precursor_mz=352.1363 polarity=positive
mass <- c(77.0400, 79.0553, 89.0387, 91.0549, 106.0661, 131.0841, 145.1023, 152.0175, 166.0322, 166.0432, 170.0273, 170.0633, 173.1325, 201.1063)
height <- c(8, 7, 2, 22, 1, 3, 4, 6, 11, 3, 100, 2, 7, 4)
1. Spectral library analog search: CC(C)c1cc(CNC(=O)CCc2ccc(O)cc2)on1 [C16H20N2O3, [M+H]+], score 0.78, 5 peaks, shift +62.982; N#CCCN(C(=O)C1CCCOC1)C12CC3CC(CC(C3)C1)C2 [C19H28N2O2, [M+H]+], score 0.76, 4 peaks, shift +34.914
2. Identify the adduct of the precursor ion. [M+NH4]+
3. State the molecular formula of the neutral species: C13H22N2O4S2
4. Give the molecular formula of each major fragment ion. 170.0273 C7H8NO2S+, 166.0322 C8H8NOS+, 91.0549 C7H7+
5. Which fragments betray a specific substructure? 91.0549 = benzyl/tropylium, 77.0400 = phenyl
6. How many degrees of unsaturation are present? 4
7. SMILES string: CC(C)(C)CCS(=O)(=O)NCc1cccc(S(N)(=O)=O)c1
8. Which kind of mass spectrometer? Bruker timsTOF Pro 2
9. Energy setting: 40 eV
10. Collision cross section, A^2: 188.7
